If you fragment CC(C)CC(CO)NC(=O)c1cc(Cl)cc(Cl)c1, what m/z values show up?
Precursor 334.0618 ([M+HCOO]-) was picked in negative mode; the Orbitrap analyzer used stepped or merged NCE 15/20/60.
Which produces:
41.9981 19
44.9977 7
142.0869 4
144.9613 2
288.0560 100
